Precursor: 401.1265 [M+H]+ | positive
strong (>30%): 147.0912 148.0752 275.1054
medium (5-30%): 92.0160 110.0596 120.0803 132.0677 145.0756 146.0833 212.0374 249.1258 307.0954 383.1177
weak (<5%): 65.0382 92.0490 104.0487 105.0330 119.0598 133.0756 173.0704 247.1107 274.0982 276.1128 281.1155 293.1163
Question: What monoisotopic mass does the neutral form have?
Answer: 400.1205
Question: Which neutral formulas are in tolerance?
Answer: C12H22F6N4S2 (+0.5 ppm), C17H28ClF2O2PS (-3.0 ppm), C19H20N4O4S (-3.3 ppm); 90 CHNOPSFCl formulas within 5 ppm
Question: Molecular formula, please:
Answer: C19H20N4O4S
Question: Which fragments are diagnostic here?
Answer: 105.0330 = benzoyl
Question: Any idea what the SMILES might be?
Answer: c1cc2nc(C)c(NC(=O)c3ccc(S(=O)(=O)N(C)C)cc3)c(=O)n2cc1C
Question: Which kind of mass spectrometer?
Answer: Orbitrap ID-X
Question: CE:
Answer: 60% (normalized)
